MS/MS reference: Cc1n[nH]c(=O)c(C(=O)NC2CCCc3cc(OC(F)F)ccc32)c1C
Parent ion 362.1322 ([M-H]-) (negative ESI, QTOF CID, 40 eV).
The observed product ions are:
95.062 = 6, 123.057 = 100, 157.047 = 24, 166.062 = 7, 362.132 = 6.
Ion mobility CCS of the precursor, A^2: 190.0
